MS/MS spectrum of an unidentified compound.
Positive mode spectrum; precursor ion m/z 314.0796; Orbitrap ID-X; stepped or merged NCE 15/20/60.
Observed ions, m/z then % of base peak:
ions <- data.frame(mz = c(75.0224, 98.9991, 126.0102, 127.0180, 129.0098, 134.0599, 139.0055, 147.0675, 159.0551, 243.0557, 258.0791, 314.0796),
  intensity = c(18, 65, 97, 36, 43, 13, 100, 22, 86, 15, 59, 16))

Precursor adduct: [M+H]+. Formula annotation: C15H12ClN5O. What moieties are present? amide; benzene ring; aryl chloride. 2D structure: CN(C(=O)c1nnn(-c2ccc(Cl)cc2)n1)c1ccccc1.
